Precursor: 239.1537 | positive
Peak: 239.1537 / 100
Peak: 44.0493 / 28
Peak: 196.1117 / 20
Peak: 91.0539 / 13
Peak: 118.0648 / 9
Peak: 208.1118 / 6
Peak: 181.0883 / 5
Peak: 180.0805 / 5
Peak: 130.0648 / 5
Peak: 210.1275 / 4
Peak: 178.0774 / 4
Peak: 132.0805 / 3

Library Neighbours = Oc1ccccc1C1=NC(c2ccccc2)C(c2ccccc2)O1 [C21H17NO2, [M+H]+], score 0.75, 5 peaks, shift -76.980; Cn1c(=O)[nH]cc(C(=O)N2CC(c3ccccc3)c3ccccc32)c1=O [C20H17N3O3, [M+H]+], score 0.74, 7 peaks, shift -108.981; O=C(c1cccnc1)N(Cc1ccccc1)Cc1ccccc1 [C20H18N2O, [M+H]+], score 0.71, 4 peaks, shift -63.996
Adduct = [M+H]+
Candidate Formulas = C8H22N4O2S (+0.3 ppm), C6H16F2N8 (-0.7 ppm), C16H18N2 (-2.4 ppm)
Formula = C16H18N2
Smiles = CN1Cc2c(N)cccc2C(c2ccccc2)C1
Name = Nomifensine
Instrument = Orbitrap ID-X
Collision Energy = stepped or merged NCE 20/30/45/60
